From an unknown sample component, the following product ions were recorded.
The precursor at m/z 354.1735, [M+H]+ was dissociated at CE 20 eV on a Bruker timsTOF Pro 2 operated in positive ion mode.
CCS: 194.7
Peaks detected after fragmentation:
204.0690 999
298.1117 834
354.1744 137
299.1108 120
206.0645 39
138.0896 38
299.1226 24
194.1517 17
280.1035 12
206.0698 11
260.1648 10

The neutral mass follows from [M+H]+ as 354.1735 - 1.0073 = 353.1662 Da.
Got 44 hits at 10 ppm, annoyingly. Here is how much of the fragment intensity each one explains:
C18H27NO4S +0.4 ppm, 93%
C15H28FNO5S -2.8 ppm, 94%
C19H23N5S -3.4 ppm, 94%
C13H22F3N5O3 -3.5 ppm, 94%
C10H24ClN9O3 -8.0 ppm, 94%
Candidates C18H27NO4S and C19H23N5S share identical fragment coverage; final call C18H27NO4S (+0.4 ppm, RDBE 6).
Annotated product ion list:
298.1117 C14H20NO4S+, loss of butene (C4H8)
204.0690 C8H14NO3S+, loss of C10H14O
138.0896 C8H12NO+, loss of C10H16O3S
Answer: N-[2-(4-tert-butylphenoxy)ethyl]-2-(1,1-dioxo-1lambda6-thiolan-3-yl)acetamide; C18H27NO4S; C1CS(=O)(=O)CC1CC(=O)NCCOc1ccc(C(C)(C)C)cc1
